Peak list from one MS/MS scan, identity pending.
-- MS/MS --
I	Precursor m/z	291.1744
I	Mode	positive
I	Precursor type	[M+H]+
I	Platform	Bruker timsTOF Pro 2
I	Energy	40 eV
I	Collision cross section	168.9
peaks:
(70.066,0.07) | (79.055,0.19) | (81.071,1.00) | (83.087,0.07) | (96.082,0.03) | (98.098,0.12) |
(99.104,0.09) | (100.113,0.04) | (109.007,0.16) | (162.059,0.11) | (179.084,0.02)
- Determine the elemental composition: C13H26N2O3S
- What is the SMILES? COC1CCC(NS(=O)(=O)N2CCCCCC2)CC1
